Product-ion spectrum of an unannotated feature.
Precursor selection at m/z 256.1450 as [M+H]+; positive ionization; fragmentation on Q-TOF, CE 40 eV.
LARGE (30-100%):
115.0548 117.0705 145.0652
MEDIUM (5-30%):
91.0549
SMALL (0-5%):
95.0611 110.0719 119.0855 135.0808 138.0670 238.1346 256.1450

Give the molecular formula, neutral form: C15H17N3O
Annotation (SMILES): Cc1n[nH]c(C)c1NC(=O)c1ccc2c(c1)CCC2
